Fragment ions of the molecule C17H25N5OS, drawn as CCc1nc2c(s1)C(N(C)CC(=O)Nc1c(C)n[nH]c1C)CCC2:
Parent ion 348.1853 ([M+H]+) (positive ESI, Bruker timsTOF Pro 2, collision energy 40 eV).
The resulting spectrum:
166.069 (100, C9H12NS+), 111.027 (38, C6H7S+), 221.139 (23, C11H17N4O+), 124.088 (21, C6H10N3+), 112.088 (14, C5H10N3+), 183.125 (13, C8H15N4O+), 150.103 (11), 209.112 (9, C11H17N2S+), 168.067 (7), 178.070 (5, C10H12NS+), 140.052 (5, C7H10NS+), 164.053 (5, C9H10NS+)
